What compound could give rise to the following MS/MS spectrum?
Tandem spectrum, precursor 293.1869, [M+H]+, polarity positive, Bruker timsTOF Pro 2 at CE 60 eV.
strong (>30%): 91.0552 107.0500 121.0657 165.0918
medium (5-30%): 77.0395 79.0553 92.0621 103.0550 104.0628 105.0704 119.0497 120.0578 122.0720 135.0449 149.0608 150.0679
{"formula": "C16H24N2O3", "smiles": "COc1cc(C)c(CN(C)C(=O)C2CCNC2)cc1OC"}
